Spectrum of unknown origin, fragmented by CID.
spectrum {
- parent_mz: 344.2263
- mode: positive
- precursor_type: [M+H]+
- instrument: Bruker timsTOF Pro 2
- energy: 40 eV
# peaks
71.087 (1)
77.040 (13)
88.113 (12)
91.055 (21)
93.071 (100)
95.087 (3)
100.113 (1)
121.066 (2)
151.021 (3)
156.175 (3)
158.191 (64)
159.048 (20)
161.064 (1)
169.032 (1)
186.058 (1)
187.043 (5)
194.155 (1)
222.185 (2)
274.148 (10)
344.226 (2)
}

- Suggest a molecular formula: C18H33NO3S
- Compound: N,N-bis(2,2-dimethylpropyl)-6,6-dioxo-6lambda6-thiaspiro[2.5]octane-1-carboxamide
- Structure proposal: CC(C)(C)CN(CC(C)(C)C)C(=O)C1CC12CCS(=O)(=O)CC2
